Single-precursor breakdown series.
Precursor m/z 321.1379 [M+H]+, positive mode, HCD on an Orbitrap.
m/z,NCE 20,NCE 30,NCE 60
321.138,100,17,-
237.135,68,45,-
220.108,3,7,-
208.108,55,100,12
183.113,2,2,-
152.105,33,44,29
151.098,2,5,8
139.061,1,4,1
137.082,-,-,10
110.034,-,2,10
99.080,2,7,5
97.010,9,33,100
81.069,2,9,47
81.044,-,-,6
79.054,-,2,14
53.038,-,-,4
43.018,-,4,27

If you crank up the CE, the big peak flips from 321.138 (C15H21N4O2S+) to 97.010 (C5H5S+).
Fragment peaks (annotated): 237.135 C11H17N4O2+; 208.108 C10H14N3O2+; 152.105 C7H12N4+; 97.010 C5H5S+; 81.069 C6H9+; 79.054 C6H7+; 43.018 C2H3O+. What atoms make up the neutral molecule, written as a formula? C15H20N4O2S. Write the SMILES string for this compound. C(NC(=O)Nc1cnn(CC2CCCCO2)c1)c1cccs1.
